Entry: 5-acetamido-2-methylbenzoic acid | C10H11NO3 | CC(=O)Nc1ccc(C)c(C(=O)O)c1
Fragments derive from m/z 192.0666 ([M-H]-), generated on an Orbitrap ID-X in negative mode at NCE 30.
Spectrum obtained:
**strong, >30%** 106.0657 [C7H8N-]	148.0761 [C9H10NO-]
**medium, 5-30%** 41.0028 [C2HO-]	41.9981 [CNO-]
**weak, <5%** 58.0294 [C2H4NO-]
